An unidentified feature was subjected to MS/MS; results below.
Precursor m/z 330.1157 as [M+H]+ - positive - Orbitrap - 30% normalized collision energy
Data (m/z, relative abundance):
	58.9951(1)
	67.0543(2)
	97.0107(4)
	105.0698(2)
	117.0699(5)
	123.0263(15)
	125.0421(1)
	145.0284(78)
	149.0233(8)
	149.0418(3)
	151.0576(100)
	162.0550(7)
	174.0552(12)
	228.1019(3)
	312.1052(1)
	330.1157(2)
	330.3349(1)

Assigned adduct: [M+H]+. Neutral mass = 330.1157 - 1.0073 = 329.1084 Da.
A 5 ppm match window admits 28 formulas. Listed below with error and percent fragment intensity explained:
C18H19NO3S -0.4 ppm, 100%
C8H17F2N7O3S +0.8 ppm, 97%
C12H20N5O2PS +2.7 ppm, 96%
C15H20FNO4S -3.9 ppm, 98%
C11H16FN7O2S +4.3 ppm, 96%
Equal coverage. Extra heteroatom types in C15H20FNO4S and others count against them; C18H19NO3S stands (-0.4 ppm, RDBE 10).
So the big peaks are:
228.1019 C14H14NO2+, loss of C4H6OS
174.0552 C10H8NO2+, loss of C8H12OS
162.0550 C9H8NO2+, loss of C9H12OS
151.0576 C9H11S+, loss of C9H9NO3
149.0418 C9H9S+, loss of C9H11NO3
145.0284 C9H5O2+, loss of C9H15NOS
123.0263 C7H7S+, loss of C11H13NO3
97.0107 C5H5S+, loss of C13H15NO3
Product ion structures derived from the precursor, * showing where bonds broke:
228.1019 *CCC(*)CCNC(=O)c1cc2ccccc2o1
174.0552 *CNC(=O)c1cc2ccccc2o1
162.0550 *NC(=O)c1cc2ccccc2o1
151.0576 *CCC(CC*)c1cccs1
Hence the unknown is O=C(NCCC(CCO)c1cccs1)c1cc2ccccc2o1, corresponding to C18H19NO3S.
